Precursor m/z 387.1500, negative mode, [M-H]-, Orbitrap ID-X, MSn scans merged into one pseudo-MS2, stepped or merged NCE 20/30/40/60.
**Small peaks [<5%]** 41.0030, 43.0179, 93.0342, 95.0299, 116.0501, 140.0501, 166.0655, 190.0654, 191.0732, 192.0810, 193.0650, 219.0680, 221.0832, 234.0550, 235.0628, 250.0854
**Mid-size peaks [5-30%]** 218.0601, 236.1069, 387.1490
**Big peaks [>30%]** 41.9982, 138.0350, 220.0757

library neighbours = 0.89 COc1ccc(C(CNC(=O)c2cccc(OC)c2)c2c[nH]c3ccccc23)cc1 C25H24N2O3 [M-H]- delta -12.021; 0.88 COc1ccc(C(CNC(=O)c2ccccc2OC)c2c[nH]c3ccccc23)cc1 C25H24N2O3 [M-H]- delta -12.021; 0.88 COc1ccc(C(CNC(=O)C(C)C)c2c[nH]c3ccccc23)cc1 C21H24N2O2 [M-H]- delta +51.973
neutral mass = 388.1587
formula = C24H21FN2O2
fragments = 220.0757 C15H10NO-, 218.0601 C15H8NO-, 41.9982 CNO-
smiles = COc1ccc(C(CNC(=O)c2ccc(F)cc2)c2c[nH]c3ccccc23)cc1
